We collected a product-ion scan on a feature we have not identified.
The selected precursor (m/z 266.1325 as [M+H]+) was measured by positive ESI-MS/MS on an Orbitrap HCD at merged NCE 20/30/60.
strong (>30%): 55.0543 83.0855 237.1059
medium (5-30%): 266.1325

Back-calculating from [M+H]+, 266.1325 - 1.0073 yields a neutral mass of 265.1252 Da.
7 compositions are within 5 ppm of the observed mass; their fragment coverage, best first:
C13H19N3OS +1.3 ppm, 100%
C12H21ClFNO2 +2.8 ppm, 100%
C8H14F3N7 -4.0 ppm, 100%
No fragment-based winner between C13H19N3OS and C8H14F3N7; C13H19N3OS is assigned (+1.3 ppm, RDBE 6).
Key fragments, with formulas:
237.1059 C12H17N2OS+, loss of CH3N
83.0855 C6H11+, loss of C7H9N3OS
55.0543 C4H7+, loss of C9H13N3OS
Observed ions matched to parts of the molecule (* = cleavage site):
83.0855 *C1(C)CCCC1
55.0543 *CCCC*
Pretty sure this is CC1(C(=O)Nc2nc3c(s2)CNCC3)CCCC1 - formula checks out as C13H19N3OS.
